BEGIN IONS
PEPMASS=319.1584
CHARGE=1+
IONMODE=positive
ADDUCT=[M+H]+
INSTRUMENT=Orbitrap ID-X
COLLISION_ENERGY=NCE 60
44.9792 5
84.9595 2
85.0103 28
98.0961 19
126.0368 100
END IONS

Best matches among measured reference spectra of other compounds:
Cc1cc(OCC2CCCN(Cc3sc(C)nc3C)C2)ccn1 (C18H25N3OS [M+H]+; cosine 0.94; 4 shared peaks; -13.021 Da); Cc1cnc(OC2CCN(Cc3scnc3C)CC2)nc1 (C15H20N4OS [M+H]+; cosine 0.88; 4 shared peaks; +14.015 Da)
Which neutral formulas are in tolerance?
C14H24FN2O3P (+0.8 ppm), C16H22N4OS (-1.0 ppm), C10H21F3N4O4 (-1.2 ppm), C17H28Cl2O (-1.9 ppm); 17 CHNOPSFCl formulas within 5 ppm
Elemental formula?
C16H22N4OS
Main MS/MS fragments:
126.0368 C6H8NS+; 98.0961 C6H12N+
Annotated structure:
c1(C)nc(C)sc1CN1CCC(COc2cnccn2)CC1
What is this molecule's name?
2-({1-[(2,4-dimethyl-1,3-thiazol-5-yl)methyl]piperidin-4-yl}methoxy)pyrazine
